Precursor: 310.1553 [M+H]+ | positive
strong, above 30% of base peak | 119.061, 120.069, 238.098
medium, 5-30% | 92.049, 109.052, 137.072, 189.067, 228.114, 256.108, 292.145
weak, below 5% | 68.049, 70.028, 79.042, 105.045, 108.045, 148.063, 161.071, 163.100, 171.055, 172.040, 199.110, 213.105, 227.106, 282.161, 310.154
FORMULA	C18H19N3O2
SMILES	O=C(Nc1ccc(OCC2CC2)cc1)c1ccnc(C2CC2)n1
INSTRUMENT	Bruker timsTOF Pro 2
COLLISION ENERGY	40 eV
CCS	189.6
